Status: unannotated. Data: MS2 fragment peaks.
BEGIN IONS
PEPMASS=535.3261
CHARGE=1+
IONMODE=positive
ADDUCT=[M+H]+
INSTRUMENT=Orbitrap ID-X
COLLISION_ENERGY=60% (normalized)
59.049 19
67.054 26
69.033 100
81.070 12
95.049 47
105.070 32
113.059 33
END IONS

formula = C30H46O8
np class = Terpenoids; Steroids
smiles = C1(C)OC(OC2CCC3(C)C4CCC5(C)C(C6=CC(=O)OC6)CCC5(O)C4CCC3(O)C2)CC(OC)C1O
name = Periplocymarin
reported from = Periploca sepium, Strophanthus kombe, among others
